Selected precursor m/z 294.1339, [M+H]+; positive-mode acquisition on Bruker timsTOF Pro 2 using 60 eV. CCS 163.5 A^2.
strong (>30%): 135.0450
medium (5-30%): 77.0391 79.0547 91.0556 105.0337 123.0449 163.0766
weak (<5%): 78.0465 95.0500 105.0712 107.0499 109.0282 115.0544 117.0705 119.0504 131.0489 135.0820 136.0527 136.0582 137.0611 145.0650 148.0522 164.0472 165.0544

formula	C15H19NO5
fragments	163.0766 C10H11O2+, 135.0450 C8H7O2+, 123.0449 C7H7O2+, 107.0499 C7H7O+, 105.0337 C7H5O+, 91.0556 C7H7+, 79.0547 C6H7+, 77.0391 C6H5+
groups	carboxylic acid, amide, benzene ring
smiles	O=C(O)CCNC(=O)CCc1ccc2c(c1)OCCCO2
